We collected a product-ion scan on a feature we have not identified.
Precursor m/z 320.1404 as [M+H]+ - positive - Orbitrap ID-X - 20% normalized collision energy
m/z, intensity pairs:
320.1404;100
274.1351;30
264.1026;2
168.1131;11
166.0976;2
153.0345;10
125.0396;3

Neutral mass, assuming [M+H]+: 320.1404 - 1.0073 = 319.1331 Da.
Note: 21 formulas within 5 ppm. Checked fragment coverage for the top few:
C16H18FN3O3 -0.3 ppm, 100%
C17H22NO3P -1.9 ppm, 69%
C18H22ClNO2 -2.5 ppm, 69%
C10H19FN7O2P +2.9 ppm, 100%
C13H19F2N3O4 -3.9 ppm, 96%
Candidate C16H18FN3O3 preferred (-0.3 ppm, RDBE 9); candidates such as C10H19FN7O2P achieve the same coverage only with more heteroatom kinds.
Major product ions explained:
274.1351 C15H17FN3O+, loss of formic acid (or H2O + CO) (CH2O2)
168.1131 C8H14N3O+, loss of C8H5FO2
153.0345 C8H6FO2+, loss of C8H13N3O
125.0396 C7H6FO+, loss of C9H13N3O2
So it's Cc1noc(C2CCN(C(C(=O)O)c3ccccc3F)CC2)n1, which fits C16H18FN3O3.
